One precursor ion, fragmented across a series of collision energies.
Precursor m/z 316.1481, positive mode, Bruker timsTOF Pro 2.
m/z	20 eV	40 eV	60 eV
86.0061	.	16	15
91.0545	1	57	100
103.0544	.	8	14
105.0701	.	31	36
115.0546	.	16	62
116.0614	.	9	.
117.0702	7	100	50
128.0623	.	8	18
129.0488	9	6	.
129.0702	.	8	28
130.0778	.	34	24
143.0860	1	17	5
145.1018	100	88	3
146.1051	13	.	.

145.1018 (C11H13+) is most intense at low collision energy but is overtaken by 91.0545 (C7H7+) at high collision energy.
- PRECURSOR_TYPE: [M+H]+
- Fragment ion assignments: 145.1018 C11H13+; 143.0860 C11H11+; 130.0778 C10H10+; 129.0702 C10H9+; 128.0623 C10H8+; 117.0702 C9H9+; 115.0546 C9H7+; 105.0701 C8H9+
- Composition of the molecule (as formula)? C17H21N3OS
- Write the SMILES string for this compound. CC1CC1C(NC(=O)N(C)Cc1nccs1)c1ccccc1
